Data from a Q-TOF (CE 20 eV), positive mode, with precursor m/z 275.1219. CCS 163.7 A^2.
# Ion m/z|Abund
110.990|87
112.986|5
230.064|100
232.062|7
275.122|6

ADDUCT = [M+H]+
FORMULA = C15H18N2OS
GROUPS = amide; tertiary amine; benzene ring; thiophene
SMILES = CN(C)C(CNC(=O)c1ccsc1)c1ccccc1
